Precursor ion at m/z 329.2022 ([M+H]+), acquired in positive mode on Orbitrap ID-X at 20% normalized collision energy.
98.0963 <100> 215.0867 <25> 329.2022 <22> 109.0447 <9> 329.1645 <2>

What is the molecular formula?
C20H25FN2O
Deduced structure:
Fc1ccccc1COc1ccccc1CNCC1CCNCC1
